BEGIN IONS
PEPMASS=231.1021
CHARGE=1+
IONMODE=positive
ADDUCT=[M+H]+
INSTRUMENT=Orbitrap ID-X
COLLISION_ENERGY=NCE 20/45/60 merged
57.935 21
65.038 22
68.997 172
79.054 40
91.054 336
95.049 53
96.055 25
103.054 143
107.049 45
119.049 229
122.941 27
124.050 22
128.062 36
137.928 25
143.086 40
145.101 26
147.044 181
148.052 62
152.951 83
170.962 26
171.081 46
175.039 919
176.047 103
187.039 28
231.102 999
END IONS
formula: C14H14O3
groups: phenol, benzene ring, prenyl
name: Demethylsuberosin
smiles: CC(C)=CCc1cc2ccc(=O)oc2cc1O
reported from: Angelica gigas, Brosimum rubescens, Citrus sulcata, Citrus medica and others
